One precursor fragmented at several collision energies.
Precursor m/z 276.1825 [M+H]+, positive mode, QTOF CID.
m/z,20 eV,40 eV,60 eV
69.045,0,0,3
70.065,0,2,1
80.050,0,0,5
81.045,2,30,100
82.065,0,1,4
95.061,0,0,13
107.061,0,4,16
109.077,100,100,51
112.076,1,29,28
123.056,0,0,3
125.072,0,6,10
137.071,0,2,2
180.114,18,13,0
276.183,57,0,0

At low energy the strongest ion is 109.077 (C6H9N2+), but at high energy 81.045 (C4H5N2+) outgrows it.
Fragments	180.114 C9H14N3O+; 112.076 C6H10NO+; 109.077 C6H9N2+; 107.061 C6H7N2+; 95.061 C5H7N2+; 81.045 C4H5N2+
Formula	C14H21N5O
Smiles	CCn1ccnc1CN1CCOC(Cn2cccn2)C1
Name	4-[(1-ethyl-1H-imidazol-2-yl)methyl]-2-[(1H-pyrazol-1-yl)methyl]morpholine
